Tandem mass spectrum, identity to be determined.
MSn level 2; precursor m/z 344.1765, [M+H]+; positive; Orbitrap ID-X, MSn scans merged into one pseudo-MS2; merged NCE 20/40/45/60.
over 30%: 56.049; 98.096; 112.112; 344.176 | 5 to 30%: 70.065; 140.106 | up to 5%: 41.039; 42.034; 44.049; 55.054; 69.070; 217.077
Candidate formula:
C19H22FN3O2
What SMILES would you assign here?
Cc1cc(OCC(=O)N2CCC(C)CC2)nc(-c2ccc(F)cc2)n1
What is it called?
2-{[2-(4-FLUOROPHENYL)-6-METHYLPYRIMIDIN-4-YL]OXY}-1-(4-METHYLPIPERIDIN-1-YL)ETHAN-1-ONE
